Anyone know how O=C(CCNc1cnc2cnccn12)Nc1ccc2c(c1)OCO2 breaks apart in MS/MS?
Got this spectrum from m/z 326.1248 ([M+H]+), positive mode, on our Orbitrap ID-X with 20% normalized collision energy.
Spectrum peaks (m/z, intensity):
326.1246  100 C16H16N5O3+
189.0768  2 C9H9N4O+
147.0663  26 C7H7N4+
108.0554  5
